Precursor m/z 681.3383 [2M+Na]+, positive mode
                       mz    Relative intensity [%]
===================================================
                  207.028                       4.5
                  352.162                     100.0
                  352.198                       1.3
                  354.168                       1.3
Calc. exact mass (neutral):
329.1739
Identify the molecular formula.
C18H23N3O3
MS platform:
Bruker timsTOF Pro 2
CE:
60 eV
Collision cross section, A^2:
246.6
